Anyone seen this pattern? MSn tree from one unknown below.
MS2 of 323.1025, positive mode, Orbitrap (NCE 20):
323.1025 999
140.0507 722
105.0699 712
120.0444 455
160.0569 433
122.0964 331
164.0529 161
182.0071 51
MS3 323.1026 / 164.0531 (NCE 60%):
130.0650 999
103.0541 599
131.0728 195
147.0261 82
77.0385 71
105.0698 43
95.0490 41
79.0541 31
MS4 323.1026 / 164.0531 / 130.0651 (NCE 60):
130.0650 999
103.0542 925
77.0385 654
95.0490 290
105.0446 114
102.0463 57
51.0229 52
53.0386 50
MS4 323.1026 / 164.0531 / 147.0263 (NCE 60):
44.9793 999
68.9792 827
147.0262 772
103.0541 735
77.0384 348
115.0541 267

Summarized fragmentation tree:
C16H17F2N2OS+, minus C7H7F2NO gives C9H10NS+, minus H2S gives C9H8N+
C16H17F2N2OS+, minus C7H7F2NO gives C9H10NS+, minus H3N gives C9H7S+
Question: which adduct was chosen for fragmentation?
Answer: [M+H]+
Question: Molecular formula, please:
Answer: C16H16F2N2OS
Question: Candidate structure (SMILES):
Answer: FC(F)Oc1ccccc1NC(=S)NCCc1ccccc1
